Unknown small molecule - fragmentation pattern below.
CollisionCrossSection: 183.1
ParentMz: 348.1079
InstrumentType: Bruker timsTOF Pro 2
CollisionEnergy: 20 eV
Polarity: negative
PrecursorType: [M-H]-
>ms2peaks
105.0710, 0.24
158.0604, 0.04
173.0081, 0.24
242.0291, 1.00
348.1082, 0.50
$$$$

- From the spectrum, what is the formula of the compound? C18H20FNO3S
- Enter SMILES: Cc1cccc(CC(=O)NC(C)c2ccc(S(C)(=O)=O)c(F)c2)c1
